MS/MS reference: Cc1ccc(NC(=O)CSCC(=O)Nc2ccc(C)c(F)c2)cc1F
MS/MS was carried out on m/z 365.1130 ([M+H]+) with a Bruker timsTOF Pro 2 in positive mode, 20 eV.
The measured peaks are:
Tall (above 30% of base peak): 212.055, 240.049 [C11H11FNO2S+]. Medium (5-30%): 138.072. Short (below 5%): 365.114 [C18H19F2N2O2S+], 170.044.
Ion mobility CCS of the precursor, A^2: 191.8
